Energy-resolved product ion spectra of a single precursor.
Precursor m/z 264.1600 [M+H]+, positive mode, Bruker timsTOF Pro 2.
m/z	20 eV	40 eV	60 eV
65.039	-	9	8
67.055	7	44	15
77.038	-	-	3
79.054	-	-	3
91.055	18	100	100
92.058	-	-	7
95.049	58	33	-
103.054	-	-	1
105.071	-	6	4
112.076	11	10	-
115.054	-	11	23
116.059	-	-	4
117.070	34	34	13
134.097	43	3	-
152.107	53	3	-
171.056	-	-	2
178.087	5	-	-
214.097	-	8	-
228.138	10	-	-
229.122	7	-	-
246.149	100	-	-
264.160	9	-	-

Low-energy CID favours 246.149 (C15H20NO2+), whereas high-energy CID favours 91.055 (C7H7+).
{"fragments": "246.149 C15H20NO2+; 228.138 C15H18NO+; 152.107 C9H14NO+; 134.097 C9H12N+; 117.070 C9H9+; 115.054 C9H7+; 112.076 C6H10NO+; 95.049 C6H7O+", "formula": "C15H21NO3", "smiles": "CC1(O)CC(C(=O)NC(CO)Cc2ccccc2)C1"}
